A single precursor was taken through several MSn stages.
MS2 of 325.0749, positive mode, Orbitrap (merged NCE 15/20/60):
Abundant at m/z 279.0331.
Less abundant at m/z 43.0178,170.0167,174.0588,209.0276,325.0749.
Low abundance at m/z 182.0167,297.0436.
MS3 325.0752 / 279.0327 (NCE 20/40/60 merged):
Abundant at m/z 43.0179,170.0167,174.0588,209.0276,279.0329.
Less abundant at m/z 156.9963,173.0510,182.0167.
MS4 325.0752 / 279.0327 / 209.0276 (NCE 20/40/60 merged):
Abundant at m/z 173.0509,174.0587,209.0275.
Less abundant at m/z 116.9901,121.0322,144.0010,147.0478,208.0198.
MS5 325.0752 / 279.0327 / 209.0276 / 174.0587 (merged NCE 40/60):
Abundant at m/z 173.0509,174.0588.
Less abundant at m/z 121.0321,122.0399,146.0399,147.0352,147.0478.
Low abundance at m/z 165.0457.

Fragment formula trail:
C15H15ClFN2O3+, minus C2H6O gives C13H9ClFN2O2+, minus C3H2O2 gives C10H7ClFN2+, minus Cl gives C10H7FN2+
1. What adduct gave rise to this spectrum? [M+H]+
2. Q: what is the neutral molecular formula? C15H14ClFN2O3
3. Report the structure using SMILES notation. CCOC(=O)c1nn(-c2ccc(F)cc2Cl)c(C)c1C(C)=O
